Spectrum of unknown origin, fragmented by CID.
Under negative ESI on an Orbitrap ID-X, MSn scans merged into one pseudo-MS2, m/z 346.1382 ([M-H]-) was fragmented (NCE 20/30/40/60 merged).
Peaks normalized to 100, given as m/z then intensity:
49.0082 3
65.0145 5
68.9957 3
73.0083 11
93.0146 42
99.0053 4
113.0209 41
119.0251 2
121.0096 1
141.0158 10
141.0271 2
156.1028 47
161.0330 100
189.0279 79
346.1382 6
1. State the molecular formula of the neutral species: C15H20F3N3O3
2. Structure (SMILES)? Cn1nc(C(F)(F)F)cc1CC(=O)N1CCCC(CCC(=O)O)C1
